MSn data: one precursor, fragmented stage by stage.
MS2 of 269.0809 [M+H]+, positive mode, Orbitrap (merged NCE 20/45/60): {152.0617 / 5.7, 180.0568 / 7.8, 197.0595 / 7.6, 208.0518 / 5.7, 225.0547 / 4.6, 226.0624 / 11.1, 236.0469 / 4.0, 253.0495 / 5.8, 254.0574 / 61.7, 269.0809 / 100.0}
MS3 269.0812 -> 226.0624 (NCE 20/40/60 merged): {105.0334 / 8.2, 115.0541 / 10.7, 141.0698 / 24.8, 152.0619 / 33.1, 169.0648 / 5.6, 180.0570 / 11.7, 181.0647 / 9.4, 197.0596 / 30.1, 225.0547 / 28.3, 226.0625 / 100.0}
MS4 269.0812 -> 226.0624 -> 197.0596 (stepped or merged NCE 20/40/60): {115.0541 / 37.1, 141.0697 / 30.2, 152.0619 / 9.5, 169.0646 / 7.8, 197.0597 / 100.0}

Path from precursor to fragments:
C16H13O4+ -(C2H3O)-> C14H10O3+ -(CHO)-> C13H9O2+
formula	C16H12O4
np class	Polyketides / Polycyclic aromatic polyketides / Anthraquinones and anthrones
name	Rubiadin 1-methyl ether
smiles	COc1c(C)c(O)cc2c1C(=O)c1ccccc1C2=O
